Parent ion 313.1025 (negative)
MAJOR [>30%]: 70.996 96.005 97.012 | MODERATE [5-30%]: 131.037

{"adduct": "[M-H]-", "candidate_formulas": "C12H13F3N6O (-1.6 ppm), C17H18N2O2S (+2.8 ppm), C22H15FO (-2.9 ppm), C10H15FN8OS (+7.7 ppm); 52 CHNOPSFCl formulas within 10 ppm", "formula": "C17H18N2O2S", "smiles": "Cc1ccc(C(=O)NC2CC2)cc1NC(=O)c1sccc1C", "instrument": "Bruker timsTOF Pro 2", "collision_energy": "60 eV", "ccs": "180.2"}
